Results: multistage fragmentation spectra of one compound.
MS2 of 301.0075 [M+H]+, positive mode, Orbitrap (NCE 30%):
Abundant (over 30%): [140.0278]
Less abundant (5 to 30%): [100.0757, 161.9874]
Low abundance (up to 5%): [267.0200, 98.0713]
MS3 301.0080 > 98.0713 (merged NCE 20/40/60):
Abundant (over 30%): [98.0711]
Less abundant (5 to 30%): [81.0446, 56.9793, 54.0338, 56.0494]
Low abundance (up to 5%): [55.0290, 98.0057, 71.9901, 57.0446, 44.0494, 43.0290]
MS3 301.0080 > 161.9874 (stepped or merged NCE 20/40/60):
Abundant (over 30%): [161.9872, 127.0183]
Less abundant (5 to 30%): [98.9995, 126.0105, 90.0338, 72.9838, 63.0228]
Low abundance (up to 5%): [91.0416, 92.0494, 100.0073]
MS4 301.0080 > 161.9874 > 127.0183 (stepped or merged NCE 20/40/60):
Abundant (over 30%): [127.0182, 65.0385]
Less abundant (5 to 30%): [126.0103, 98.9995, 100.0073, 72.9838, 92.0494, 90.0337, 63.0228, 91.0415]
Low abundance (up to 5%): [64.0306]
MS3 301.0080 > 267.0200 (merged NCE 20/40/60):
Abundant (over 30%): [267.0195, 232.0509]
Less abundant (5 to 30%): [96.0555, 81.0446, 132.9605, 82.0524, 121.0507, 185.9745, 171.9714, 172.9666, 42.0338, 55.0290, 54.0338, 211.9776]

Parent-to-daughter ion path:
C11H11Cl2N4S+ -(C7H3Cl2NS)-> C4H8N3+
C11H11Cl2N4S+ -(C5H5N3S)-> C6H6Cl2N+ -(Cl)-> C6H6ClN+
C11H11Cl2N4S+ -(H2S)-> C11H9Cl2N4+
Chemical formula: C11H10Cl2N4S
Proposed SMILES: Cc1cc2n(n1)SC(Nc1cc(Cl)ccc1Cl)N2
